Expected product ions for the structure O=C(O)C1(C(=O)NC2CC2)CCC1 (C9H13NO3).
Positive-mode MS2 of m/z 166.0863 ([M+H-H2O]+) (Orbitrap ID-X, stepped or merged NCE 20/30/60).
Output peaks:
134.0599=0.38 | 150.0549=0.51 | 151.0628=1.00 | 166.0863=0.89
